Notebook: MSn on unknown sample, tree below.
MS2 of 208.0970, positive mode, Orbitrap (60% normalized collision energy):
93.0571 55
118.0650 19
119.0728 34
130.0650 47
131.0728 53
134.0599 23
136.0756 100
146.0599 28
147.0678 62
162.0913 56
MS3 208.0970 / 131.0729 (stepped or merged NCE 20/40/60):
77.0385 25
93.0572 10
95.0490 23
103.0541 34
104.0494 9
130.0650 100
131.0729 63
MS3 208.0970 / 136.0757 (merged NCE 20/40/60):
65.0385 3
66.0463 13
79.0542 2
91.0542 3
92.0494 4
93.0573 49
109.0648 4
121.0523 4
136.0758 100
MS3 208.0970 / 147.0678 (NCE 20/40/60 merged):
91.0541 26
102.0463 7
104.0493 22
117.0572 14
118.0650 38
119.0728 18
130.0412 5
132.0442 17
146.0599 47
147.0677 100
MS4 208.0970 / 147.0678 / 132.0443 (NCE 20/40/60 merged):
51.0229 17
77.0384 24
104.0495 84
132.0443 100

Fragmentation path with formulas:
C11H14NO3+, minus C2H5O3 gives C9H9N+
C11H14NO3+, minus C3H4O2 gives C8H10NO+
C11H14NO3+, minus C2H5O2 gives C9H9NO+, minus CH3 gives C8H6NO+
Ionization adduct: [M+H]+
Formula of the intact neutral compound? C11H13NO3
SMILES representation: COc1ccc2c(c1)NC(C(=O)O)CC2
